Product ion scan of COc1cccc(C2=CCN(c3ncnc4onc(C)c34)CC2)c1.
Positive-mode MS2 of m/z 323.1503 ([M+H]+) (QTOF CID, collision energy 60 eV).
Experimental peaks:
major [over 30%]:
82.030,107.025,115.055,128.063,248.083
moderate [5 to 30%]:
79.029,81.045,93.045,109.040,136.051,141.071,143.074,163.062,166.067,193.077
